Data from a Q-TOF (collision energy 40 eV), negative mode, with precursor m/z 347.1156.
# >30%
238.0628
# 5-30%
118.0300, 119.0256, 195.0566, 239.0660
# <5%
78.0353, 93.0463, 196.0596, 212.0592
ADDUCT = [M-H]-
FRAGMENTS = 238.0628 C13H8N3O2-, 195.0566 C12H7N2O-, 119.0256 C6H3N2O-, 118.0300 C7H4NO-, 78.0353 C5H4N-
FORMULA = C19H16N4O3
SMILES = COc1ncccc1C(=O)Nc1cccc(C(=O)Nc2ccccn2)c1
